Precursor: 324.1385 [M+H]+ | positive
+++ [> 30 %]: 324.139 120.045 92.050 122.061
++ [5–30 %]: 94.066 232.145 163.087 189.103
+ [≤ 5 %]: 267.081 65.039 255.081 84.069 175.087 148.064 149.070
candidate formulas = C12H19F6NO2 (-2.4 ppm), C15H21N3O3S (+2.7 ppm), C11H20F2N5O2P (-3.2 ppm), C10H22ClN7OS (+5.3 ppm), C16H14FN7 (+5.4 ppm); 42 CHNOPSFCl formulas within 10 ppm
formula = C15H21N3O3S
fragments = 122.061 C7H8NO+, 120.045 C7H6NO+, 92.050 C6H6N+
rdbe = 7
groups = amide; sulfone; tertiary amine; pyridine; piperazine
smiles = Cc1ccc(C(=O)N2CCN(C3CCS(=O)(=O)C3)CC2)cn1
name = 3-[4-(6-methylpyridine-3-carbonyl)piperazin-1-yl]-1lambda6-thiolane-1,1-dione
instrument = Bruker timsTOF Pro 2
collision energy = 20/40/60 eV combined
ccs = 171.3
